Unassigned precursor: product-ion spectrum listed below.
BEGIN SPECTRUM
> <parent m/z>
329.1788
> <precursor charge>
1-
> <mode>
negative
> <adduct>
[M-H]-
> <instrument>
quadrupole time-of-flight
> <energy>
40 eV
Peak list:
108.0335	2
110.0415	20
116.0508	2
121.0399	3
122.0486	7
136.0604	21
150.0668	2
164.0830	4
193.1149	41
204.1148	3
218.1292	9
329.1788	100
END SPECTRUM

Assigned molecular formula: C18H23FN4O. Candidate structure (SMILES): CC(C)c1[nH]ncc1C(=O)N1CCC(Nc2ccccc2F)CC1.
